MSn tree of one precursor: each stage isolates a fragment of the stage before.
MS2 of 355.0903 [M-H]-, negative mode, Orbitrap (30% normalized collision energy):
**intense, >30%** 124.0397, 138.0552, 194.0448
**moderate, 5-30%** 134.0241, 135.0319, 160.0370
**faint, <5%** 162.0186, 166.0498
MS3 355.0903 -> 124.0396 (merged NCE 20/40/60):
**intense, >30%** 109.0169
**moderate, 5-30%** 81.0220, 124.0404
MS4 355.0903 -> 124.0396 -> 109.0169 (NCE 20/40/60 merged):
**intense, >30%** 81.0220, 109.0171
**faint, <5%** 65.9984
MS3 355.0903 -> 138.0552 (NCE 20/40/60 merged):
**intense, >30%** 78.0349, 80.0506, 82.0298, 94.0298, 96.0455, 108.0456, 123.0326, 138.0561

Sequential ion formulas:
C16H14F3N2O4- -(C10H8F3NO2)-> C6H6NO2- -(CH3)-> C5H3NO2-
C16H14F3N2O4- -(C9H6F3NO2)-> C7H8NO2-
1. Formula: C16H15F3N2O4
2. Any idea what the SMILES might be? COc1cn(CC(=O)Nc2cccc(C(F)(F)F)c2)c(CO)cc1=O
